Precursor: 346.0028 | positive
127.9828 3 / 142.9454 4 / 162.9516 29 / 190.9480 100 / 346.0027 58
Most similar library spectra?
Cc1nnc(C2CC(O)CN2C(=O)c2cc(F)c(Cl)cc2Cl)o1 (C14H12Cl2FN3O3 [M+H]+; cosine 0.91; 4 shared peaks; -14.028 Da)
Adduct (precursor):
[M+H]+
Formulas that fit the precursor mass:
C14H5FN3O5P (+1.3 ppm), C12H9Cl2F4NO2 (+2.5 ppm), C11H9ClF4NO3P (+3.1 ppm); 106 CHNOPSFCl formulas within 10 ppm
Chemical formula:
C12H9Cl2F4NO2
Q: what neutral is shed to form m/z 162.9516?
C6H8F3NO2
Annotated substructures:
amide; alcohol; benzene ring; pyrrolidine; trifluoromethyl; aryl fluoride; aryl chloride
Any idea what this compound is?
1-(2,4-dichloro-5-fluorobenzoyl)-3-(trifluoromethyl)pyrrolidin-3-ol
Top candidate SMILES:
O=C(c1cc(F)c(Cl)cc1Cl)N1CCC(O)(C(F)(F)F)C1
Instrument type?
Bruker timsTOF Pro 2
Collision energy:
stepped 20/40/60 eV
Collision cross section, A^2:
166.3
